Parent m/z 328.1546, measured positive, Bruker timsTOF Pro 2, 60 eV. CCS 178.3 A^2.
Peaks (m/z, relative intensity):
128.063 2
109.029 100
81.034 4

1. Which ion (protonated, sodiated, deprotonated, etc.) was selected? [M+H]+
2. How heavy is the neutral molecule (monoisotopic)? 327.1471
3. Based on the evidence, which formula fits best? C19H21NO4
4. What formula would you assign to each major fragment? 109.029 C6H5O2+, 81.034 C5H5O+
5. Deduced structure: C1CN(C(=O)c2occc2C)CCC1(C(=O)OC)c1ccccc1
